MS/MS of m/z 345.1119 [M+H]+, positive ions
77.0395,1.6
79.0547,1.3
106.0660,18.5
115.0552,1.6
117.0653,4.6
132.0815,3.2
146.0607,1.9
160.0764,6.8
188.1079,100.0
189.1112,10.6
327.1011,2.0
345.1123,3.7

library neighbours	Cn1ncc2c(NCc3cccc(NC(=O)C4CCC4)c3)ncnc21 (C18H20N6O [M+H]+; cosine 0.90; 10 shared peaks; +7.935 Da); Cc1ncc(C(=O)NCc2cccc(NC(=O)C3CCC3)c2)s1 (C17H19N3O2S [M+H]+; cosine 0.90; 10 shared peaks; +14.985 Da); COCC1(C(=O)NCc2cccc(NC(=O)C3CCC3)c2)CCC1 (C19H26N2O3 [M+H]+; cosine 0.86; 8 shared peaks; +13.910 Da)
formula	C17H17ClN4O2
fragments	188.1079 C12H14NO+; 160.0764 C10H10NO+; 106.0660 C7H8N+
groups	amide, benzene ring, pyrimidine, aryl chloride
smiles	O=C(NCc1cccc(NC(=O)C2CCC2)c1)c1ncncc1Cl
instrument	Bruker timsTOF Pro 2
collision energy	stepped 20/40/60 eV
ccs	177.7
